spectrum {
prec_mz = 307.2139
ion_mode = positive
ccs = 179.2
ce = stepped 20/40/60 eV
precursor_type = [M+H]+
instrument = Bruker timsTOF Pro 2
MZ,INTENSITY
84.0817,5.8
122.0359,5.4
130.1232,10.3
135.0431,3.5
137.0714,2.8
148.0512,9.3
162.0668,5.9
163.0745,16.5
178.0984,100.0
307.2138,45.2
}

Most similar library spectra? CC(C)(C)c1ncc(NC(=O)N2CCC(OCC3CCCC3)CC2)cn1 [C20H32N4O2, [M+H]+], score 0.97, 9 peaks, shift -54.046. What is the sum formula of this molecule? C16H26N4O2. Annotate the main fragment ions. 178.0984 C9H12N3O+, 148.0512 C7H6N3O+, 130.1232 C7H16NO+. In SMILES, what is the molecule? CCOC1CCCN(C(=O)Nc2cnc(C(C)(C)C)nc2)C1. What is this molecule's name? N-(2-tert-butylpyrimidin-5-yl)-3-ethoxypiperidine-1-carboxamide.
